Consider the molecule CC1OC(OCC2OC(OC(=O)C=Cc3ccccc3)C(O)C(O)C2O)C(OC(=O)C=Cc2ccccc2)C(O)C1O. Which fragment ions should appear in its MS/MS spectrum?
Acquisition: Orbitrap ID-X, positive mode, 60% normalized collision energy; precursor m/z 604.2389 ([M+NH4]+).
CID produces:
{103.0540 : 0.192, 131.0489 : 1.000}
